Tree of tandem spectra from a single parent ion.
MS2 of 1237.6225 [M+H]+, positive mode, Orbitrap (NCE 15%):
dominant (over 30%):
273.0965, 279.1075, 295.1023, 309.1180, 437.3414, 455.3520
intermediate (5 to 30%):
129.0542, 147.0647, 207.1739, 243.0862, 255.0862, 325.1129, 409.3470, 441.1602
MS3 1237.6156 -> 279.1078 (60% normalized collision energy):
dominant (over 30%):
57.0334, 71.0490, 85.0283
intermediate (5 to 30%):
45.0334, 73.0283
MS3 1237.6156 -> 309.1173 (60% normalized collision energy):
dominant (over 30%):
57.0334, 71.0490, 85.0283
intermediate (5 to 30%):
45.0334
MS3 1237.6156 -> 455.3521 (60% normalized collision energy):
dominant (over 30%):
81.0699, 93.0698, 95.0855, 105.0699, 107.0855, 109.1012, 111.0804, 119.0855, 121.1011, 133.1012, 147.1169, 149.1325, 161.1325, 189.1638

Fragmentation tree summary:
C59H97O27+ -(C48H78O19)-> C11H19O8+
C59H97O27+ -(C47H76O18)-> C12H21O9+
{"formula": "C59H96O27", "class": "Prenol lipids", "smiles": "CC1OC(OCC2OC(OCC3OC(OC(=O)C45CCC(C)(C)CC4C4=CCC6C7(C)CCC(OC8OCC(O)C(O)C8OC8OC(CO)C(O)C(O)C8O)C(C)(CO)C7CCC6(C)C4(C)CC5)C(O)C(O)C3O)C(O)C(O)C2O)C(O)C(O)C1O", "name": "Cauloside F"}
